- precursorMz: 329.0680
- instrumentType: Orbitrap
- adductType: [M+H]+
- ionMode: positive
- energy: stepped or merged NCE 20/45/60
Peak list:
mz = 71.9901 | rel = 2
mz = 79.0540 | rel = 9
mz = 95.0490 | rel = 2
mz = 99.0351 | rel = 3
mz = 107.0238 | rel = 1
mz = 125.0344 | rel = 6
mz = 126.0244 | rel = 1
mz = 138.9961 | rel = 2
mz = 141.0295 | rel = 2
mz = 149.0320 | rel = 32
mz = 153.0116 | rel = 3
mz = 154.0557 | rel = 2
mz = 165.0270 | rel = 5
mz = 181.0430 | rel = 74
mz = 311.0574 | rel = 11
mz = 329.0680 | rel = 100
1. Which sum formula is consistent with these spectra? C13H11F3N4OS
2. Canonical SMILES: O=C(Nc1nc2c(s1)CCCC2)c1nccc(C(F)(F)F)n1
3. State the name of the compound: N-(4,5,6,7-tetrahydro-1,3-benzothiazol-2-yl)-4-(trifluoromethyl)pyrimidine-2-carboxamide
